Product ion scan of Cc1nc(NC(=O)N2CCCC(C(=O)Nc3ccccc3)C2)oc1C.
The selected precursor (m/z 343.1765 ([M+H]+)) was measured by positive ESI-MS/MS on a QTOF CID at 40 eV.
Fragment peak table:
Product m/z | I(rel)
---: | ---:
69.993 | 0.04
84.082 | 0.77
96.045 | 0.14
112.076 | 0.60
139.051 | 1.00
176.108 | 0.09
187.124 | 0.09
205.134 | 0.27
